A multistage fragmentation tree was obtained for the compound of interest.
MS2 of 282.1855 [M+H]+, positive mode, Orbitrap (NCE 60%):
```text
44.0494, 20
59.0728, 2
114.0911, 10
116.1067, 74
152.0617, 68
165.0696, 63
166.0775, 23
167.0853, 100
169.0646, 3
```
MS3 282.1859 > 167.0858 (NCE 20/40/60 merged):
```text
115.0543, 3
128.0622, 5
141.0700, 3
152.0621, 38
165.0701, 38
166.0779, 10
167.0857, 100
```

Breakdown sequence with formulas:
C19H24NO+ -(C6H13NO)-> C13H11+
- Write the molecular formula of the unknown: C19H23NO
- Predicted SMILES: CN1CCC(OC(c2ccccc2)c2ccccc2)CC1
- What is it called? diphenylpyraline
